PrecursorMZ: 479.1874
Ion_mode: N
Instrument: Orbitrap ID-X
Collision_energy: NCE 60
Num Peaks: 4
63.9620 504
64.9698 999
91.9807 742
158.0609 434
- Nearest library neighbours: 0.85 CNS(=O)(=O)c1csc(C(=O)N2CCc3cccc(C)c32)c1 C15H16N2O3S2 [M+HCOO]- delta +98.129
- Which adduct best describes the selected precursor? [M-H]-
- Neutral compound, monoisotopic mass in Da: 480.1944
- Give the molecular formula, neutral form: C24H28N6O3S
- Major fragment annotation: 91.9807 CH2NO2S-, 64.9698 HO2S-, 63.9620 O2S-
- Compound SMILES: Cc1cc2cc(Oc3ccnc(Nc4cccc(CS(=O)(=O)NCCN(C)C)c4)n3)ccc2[nH]1
- Record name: Sulfatinib
